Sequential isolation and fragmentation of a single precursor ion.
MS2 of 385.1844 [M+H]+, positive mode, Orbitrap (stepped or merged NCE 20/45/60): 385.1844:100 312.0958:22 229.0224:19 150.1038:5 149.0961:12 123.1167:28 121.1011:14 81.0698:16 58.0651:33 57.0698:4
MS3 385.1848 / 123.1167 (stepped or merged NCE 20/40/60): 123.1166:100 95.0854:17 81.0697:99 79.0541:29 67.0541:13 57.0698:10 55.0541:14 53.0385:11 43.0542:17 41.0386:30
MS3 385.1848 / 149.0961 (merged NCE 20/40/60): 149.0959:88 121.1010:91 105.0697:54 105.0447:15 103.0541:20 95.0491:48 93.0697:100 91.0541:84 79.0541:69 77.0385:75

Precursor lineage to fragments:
C19H34BrN2O+, minus C10H19BrN2O gives C9H15+
C19H34BrN2O+, minus C9H21BrN2 gives C10H13O+
Question: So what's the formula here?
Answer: C19H33BrN2O
Question: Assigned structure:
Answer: CC1(C)CC(NC(=O)C23CCC(C)(C2Br)C3(C)C)CC(C)(C)N1
